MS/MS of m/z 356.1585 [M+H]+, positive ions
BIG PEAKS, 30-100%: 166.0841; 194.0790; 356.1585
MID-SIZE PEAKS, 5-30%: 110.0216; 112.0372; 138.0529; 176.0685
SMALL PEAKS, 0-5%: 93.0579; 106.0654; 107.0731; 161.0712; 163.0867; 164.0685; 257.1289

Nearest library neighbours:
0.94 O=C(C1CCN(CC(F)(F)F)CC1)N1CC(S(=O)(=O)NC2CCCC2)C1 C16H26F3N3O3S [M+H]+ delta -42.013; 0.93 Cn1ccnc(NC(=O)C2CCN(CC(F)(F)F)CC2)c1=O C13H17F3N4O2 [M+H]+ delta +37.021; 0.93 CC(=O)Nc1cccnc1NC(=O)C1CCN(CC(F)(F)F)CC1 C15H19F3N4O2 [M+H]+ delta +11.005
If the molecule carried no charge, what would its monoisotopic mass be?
355.1508
Proposed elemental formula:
C17H20F3N3O2
Best-matching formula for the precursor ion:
C17H21F3N3O2+
SMILES:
O=C1CCc2ccc(NC(=O)C3CCN(CC(F)(F)F)CC3)cc2N1
Instrument:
Bruker timsTOF Pro 2
CE:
20/40/60 eV combined
Collision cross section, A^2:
187.5
